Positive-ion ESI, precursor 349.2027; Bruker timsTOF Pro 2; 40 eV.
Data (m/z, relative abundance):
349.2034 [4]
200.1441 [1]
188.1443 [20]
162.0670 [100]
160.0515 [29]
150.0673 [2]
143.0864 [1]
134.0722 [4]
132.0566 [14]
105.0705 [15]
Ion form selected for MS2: [M+H]+. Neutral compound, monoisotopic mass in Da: 348.1950. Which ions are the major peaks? 188.1443 C13H18N+, 162.0670 C8H8N3O+, 160.0515 C8H6N3O+, 132.0566 C7H6N3+, 105.0705 C8H9+. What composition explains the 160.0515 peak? C8H6N3O+. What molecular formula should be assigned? C21H24N4O. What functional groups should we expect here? amide, benzene ring, pyridine, piperidine, pyrazole. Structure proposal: Cc1ccc(CC2CCCN(C(=O)c3cnc4n[nH]c(C)c4c3)C2)cc1.
